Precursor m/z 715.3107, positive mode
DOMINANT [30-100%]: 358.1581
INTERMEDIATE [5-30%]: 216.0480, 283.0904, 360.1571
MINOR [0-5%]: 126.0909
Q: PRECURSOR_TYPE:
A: [2M+H]+
Q: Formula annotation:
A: C19H23N3O2S
Q: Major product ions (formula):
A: 358.1581 C19H24N3O2S+, 283.0904 C16H15N2OS+, 216.0480 C12H10NOS+, 126.0909 C7H12NO+
Q: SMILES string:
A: Cc1ccc(-c2nc(C(=O)N3CC4OCCN(C)C4C3)cs2)c(C)c1
Q: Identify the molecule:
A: 4-[(4aS,7aR)-4-methyl-octahydropyrrolo[3,4-b][1,4]oxazine-6-carbonyl]-2-(2,4-dimethylphenyl)-1,3-thiazole
Q: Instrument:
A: Bruker timsTOF Pro 2
Q: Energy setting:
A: stepped 20/40/60 eV
Q: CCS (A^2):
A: 272.3
